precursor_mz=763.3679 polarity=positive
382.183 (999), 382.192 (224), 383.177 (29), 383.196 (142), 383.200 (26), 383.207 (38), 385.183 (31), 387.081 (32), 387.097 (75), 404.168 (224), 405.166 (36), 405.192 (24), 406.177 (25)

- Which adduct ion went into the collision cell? [2M+H]+
- Neutral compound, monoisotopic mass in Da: 381.1801
- Formula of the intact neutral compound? C20H23N5O3
- Instrument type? Bruker timsTOF Pro 2
- Energy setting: 40 eV
- Collision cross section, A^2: 265.0
